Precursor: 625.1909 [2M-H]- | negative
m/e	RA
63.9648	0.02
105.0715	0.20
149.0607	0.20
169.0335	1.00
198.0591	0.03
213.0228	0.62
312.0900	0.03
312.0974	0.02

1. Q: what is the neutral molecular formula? C14H19NO5S
2. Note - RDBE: 6
3. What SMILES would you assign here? CCC1(O)CN(S(=O)(=O)c2cc(C(=O)O)c(C)cc2C)C1
4. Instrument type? Bruker timsTOF Pro 2
5. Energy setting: 60 eV
6. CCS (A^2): 232.5
